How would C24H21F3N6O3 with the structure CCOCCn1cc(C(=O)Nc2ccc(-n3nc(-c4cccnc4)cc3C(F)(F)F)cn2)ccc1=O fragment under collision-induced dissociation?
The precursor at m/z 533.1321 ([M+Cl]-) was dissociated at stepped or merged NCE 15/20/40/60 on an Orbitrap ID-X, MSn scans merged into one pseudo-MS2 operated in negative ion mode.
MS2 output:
≤ 5 %: 94.0293 / 107.0362 / 120.0449 / 134.0358 / 330.0589 | 5–30 %: 108.0202 / 133.0154 / 176.0575 / 212.0432 | > 30 %: 150.0420 / 266.0883 / 497.1534
